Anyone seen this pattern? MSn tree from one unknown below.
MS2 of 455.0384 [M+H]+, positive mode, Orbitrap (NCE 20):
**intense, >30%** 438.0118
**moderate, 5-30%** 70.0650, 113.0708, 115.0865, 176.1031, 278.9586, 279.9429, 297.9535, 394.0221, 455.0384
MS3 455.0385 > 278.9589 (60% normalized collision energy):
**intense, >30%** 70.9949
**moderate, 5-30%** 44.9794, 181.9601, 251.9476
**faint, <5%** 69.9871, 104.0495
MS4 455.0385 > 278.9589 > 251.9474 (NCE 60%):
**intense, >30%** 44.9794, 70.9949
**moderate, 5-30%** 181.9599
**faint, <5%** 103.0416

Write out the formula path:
C17H20BrN4O4S+ -(C6H12N2O4)-> C11H8BrN2S+ -(CHN)-> C10H7BrNS+
{"formula": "C17H19BrN4O4S", "smiles": "NC(=O)NCCCC(NC(=O)Cc1csc(-c2cccc(Br)c2)n1)C(=O)O"}
